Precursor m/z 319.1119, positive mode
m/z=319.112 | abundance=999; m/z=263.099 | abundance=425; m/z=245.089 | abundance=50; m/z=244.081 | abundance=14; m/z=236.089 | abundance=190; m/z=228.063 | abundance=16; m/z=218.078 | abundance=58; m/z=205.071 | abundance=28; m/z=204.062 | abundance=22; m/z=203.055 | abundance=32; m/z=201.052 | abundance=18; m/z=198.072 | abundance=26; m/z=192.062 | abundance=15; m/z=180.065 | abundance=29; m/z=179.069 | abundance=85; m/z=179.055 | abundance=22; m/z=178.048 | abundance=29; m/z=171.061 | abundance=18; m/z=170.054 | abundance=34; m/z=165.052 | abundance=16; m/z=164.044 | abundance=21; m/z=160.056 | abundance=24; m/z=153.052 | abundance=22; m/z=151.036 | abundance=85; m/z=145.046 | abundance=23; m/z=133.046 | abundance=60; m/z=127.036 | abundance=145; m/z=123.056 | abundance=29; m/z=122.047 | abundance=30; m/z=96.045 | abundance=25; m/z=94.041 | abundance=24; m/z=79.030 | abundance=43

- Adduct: [M+H]+
- Determine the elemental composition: C14H12F2N6O
- Elucidated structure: OC1CC(c2cc(F)ccc2F)N(c2ccc3nnnn3n2)C1
- Common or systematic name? 5-(2,5-difluorophenyl)-1-{[1,2,3,4]tetrazolo[1,5-b]pyridazin-6-yl}pyrrolidin-3-ol
- Which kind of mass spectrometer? Bruker timsTOF Pro 2
- Which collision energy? 20/40/60 eV combined
- CCS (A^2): 171.2
